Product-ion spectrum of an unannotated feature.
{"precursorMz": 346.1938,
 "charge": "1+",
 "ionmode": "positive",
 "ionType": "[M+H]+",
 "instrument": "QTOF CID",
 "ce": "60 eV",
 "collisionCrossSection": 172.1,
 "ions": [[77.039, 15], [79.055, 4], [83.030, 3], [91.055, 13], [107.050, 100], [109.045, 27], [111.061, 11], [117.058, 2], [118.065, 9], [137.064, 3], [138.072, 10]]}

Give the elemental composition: C19H24FN3O2
Tentative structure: CN(C)Cc1ccc(CNC(=O)N(C)Cc2ccc(O)cc2)cc1F
